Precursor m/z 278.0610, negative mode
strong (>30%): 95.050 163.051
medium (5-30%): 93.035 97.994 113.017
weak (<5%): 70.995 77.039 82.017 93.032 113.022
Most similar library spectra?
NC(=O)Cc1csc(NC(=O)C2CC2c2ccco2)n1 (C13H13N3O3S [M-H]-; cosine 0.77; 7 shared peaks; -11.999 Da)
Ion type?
[M-H]-
Possible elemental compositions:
C12H11ClFN5 (-1.5 ppm), C6H12F3N3O6 (+1.6 ppm), C12H13N3O3S (+1.8 ppm), C10H15F2N3S2 (+2.6 ppm), C9H12ClF2N5O (-5.6 ppm); 39 CHNOPSFCl formulas within 10 ppm
Molecular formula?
C12H13N3O3S
Best-matching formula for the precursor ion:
C12H12N3O3S-
Peak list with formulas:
113.017 C4H5N2S-, 95.050 C6H7O-, 93.035 C6H5O-, 77.039 C6H5-
Does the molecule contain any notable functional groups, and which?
amide, furan, thiazole
Annotation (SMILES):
NC(=O)Cc1csc(NC(=O)CCc2ccco2)n1
Which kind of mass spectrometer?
Bruker timsTOF Pro 2
Energy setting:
60 eV
CCS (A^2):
167.2
